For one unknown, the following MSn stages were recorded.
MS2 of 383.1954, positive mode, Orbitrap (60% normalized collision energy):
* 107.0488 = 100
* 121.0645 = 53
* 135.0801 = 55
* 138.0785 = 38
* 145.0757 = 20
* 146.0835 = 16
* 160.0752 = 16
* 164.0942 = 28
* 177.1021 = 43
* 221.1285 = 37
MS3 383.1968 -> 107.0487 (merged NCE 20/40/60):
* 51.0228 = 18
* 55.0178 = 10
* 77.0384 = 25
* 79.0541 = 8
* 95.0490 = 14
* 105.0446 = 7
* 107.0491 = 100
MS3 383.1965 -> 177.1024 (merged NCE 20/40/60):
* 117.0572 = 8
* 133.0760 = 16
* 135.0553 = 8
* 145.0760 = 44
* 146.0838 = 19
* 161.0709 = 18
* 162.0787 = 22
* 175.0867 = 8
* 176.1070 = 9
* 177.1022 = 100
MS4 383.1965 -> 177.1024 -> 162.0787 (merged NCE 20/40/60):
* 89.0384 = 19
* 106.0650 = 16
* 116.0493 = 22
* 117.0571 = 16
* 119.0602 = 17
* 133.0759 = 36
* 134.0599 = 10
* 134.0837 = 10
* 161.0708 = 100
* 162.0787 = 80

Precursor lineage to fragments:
C22H27N2O4+ -(C15H20N2O3)-> C7H7O+
C22H27N2O4+ -(C12H14O3)-> C10H13N2O+ -(CH3)-> C9H10N2O+
Identify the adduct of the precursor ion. [M+H]+
Chemical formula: C22H26N2O4
Annotation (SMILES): c1cc(OCC)ccc1CC(=O)Nc1ccc(N2CCCCC2=O)c(OC)c1
